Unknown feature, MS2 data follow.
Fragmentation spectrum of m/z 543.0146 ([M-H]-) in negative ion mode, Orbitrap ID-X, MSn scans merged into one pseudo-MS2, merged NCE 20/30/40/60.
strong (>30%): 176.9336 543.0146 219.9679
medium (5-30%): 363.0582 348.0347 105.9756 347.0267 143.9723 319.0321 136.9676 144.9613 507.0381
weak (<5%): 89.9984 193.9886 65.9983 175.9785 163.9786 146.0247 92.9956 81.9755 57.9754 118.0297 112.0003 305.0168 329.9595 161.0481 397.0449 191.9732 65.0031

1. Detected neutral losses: ClH (hydrogen chloride) to 507.0381
2. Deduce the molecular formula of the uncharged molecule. C23H17Cl2F3N2O4S
3. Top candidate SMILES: COc1cc2c(cc1OC)CN(C(=O)c1c(Sc3c(Cl)cccc3Cl)cc(C(F)(F)F)[nH]c1=O)C2
